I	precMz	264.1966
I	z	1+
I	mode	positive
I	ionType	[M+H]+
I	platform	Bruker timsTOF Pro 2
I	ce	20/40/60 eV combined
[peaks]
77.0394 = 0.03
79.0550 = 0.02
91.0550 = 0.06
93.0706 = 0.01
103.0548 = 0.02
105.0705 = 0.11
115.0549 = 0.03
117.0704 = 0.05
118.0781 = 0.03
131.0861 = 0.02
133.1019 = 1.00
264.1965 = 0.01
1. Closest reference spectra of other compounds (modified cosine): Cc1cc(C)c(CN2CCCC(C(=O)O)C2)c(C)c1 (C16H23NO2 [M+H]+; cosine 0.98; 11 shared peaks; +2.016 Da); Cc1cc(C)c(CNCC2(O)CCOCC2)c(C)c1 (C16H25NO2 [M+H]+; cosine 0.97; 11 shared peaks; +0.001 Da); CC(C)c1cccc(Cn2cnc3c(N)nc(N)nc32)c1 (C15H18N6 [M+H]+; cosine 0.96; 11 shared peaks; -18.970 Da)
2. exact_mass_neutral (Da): 263.1885
3. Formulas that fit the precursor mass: C13H26FNO3 (-1.3 ppm), C16H25NO2 (+3.0 ppm), C11H26ClN5 (+6.3 ppm), C9H22FN7O (+8.9 ppm); 6 CHNOPSFCl formulas within 10 ppm
4. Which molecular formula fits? C16H25NO2
5. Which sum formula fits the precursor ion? C16H26NO2+
6. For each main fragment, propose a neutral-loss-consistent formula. 133.1019 C10H13+, 105.0705 C8H9+, 91.0550 C7H7+
7. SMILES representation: Cc1cc(C)c(CNCC2(O)CCOCC2)cc1C
8. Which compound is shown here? 4-({[(2,4,5-trimethylphenyl)methyl]amino}methyl)oxan-4-ol
